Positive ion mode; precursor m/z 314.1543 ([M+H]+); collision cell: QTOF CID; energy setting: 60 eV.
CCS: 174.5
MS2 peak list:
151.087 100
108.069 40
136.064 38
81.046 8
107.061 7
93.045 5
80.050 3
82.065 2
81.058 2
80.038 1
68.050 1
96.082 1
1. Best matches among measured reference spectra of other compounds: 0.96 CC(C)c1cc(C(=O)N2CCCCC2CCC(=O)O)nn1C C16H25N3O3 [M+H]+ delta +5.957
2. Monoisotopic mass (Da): 313.1460
3. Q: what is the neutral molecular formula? C14H23N3O3S
4. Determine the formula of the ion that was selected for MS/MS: C14H24N3O3S+
5. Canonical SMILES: CC(C)c1cc(C(=O)N2CCS(=O)(=O)C(C)(C)C2)nn1C
